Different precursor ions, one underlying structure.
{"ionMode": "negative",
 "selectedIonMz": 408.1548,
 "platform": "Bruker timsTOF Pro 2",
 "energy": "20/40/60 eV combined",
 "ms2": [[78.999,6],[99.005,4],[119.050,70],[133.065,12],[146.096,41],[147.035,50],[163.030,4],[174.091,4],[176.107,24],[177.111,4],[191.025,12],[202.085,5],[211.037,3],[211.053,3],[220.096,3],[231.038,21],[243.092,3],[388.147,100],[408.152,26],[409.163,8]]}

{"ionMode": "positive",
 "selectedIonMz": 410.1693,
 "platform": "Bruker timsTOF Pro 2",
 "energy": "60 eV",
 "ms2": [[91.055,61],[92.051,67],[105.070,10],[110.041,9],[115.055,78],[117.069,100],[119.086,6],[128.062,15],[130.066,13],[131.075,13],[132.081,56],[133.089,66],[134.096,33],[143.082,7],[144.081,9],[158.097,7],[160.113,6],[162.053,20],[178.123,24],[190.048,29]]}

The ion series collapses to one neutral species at 409.1621 from 408.1548 as [M-H]-, 409.1620 from 410.1693 as [M+H]+.
1. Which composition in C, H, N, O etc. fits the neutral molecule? C20H22F3N3O3
2. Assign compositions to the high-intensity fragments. from the [M-H]- precursor, 388.147 C20H20F2N3O3-; 176.107 C11H14NO-; 146.096 C10H12N-; 133.065 C9H9O-; 119.050 C8H7O-
3. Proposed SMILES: CC1(c2ccccc2)CN(C(=O)NCc2cccnc2OCC(F)(F)F)CCO1
